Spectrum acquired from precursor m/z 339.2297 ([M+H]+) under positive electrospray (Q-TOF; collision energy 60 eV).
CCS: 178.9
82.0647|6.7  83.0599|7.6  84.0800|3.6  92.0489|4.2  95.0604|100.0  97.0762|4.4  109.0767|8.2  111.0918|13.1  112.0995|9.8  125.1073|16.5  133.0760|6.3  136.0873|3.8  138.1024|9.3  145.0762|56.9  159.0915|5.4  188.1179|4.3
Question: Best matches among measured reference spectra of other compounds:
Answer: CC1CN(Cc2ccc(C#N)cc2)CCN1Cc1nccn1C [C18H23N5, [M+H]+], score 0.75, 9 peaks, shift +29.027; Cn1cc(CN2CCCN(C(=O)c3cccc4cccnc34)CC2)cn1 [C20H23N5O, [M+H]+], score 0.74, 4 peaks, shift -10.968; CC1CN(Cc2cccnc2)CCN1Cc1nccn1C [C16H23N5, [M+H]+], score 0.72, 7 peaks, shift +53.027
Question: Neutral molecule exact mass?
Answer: 338.2219
Question: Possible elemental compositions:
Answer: C16H35O5P (+0.6 ppm), C19H26N6 (+1.6 ppm), C14H32FN4O2P (-6.7 ppm), C13H31ClN6O2 (+8.0 ppm), C17H36Cl2N2 (-9.3 ppm); 25 CHNOPSFCl formulas within 10 ppm
Question: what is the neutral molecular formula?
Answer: C19H26N6
Question: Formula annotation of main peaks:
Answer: 145.0762 C9H9N2+, 125.1073 C7H13N2+, 95.0604 C5H7N2+
Question: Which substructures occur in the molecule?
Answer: tertiary amine, benzene ring, imidazole
Question: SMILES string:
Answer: Cn1ccnc1CN1CCCN(Cc2nc3ccccc3n2C)CC1
